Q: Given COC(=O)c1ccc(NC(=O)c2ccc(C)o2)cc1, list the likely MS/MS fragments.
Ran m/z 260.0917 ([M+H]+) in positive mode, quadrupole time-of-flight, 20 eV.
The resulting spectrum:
260.092 100
228.066 33
216.103 21
184.076 21
178.049 10
150.055 3
134.060 4
120.044 3
109.028 78
83.049 9
